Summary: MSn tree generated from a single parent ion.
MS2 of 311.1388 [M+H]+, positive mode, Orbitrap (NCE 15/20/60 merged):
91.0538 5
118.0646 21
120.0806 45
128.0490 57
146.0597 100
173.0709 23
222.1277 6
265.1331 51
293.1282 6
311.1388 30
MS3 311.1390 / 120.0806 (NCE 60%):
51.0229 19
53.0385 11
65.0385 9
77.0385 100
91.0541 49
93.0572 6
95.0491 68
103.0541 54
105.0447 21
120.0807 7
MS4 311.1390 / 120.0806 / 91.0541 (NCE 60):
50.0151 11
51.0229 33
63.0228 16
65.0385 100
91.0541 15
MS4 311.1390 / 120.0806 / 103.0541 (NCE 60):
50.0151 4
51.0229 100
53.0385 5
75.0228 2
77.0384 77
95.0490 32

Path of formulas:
C18H19N2O3+, minus C10H9NO3 gives C8H10N+, minus CH3N gives C7H7+
C18H19N2O3+, minus C10H9NO3 gives C8H10N+, minus H3N gives C8H7+
What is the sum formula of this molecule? C18H18N2O3
What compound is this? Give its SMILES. O=C(O)C(Cc1ccccc1)NC(=O)N1CCc2ccccc21
Library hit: N-(2,3-dihydro-1H-indol-1-ylcarbonyl)-L-phenylalanine
